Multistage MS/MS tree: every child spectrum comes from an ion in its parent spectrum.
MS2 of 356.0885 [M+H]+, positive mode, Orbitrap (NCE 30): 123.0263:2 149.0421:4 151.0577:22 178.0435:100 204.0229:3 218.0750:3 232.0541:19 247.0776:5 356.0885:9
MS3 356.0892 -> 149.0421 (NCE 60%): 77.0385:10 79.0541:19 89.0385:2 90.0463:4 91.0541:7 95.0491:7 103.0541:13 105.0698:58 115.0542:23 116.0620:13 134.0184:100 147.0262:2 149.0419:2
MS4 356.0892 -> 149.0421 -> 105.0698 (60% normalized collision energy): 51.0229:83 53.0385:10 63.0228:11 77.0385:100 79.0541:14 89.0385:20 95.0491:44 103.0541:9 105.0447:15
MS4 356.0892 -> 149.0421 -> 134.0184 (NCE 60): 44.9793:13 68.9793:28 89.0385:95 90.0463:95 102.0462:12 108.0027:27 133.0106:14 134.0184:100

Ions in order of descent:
C18H18N3OS2+ -(C9H9N3OS)-> C9H9S+ -(CS)-> C8H9+
C18H18N3OS2+ -(C9H9N3OS)-> C9H9S+ -(CH3)-> C8H6S+
What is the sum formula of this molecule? C18H17N3OS2. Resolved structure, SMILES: CCC(Sc1ccccc1)C(=O)Nc1nnc(-c2ccccc2)s1.
